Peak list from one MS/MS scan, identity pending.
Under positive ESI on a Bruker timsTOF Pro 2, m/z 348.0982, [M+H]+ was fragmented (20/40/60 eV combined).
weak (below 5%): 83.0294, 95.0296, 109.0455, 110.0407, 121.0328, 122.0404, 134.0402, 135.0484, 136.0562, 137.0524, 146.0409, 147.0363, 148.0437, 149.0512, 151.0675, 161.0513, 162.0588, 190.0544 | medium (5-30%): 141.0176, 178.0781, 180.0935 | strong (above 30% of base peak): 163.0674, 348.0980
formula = C17H15F2N3OS
smiles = Cn1c(CNC(=O)CSc2ccc(F)cc2)nc2cc(F)ccc21
name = N-[(5-fluoro-1-methyl-1H-1,3-benzodiazol-2-yl)methyl]-2-[(4-fluorophenyl)sulfanyl]acetamide
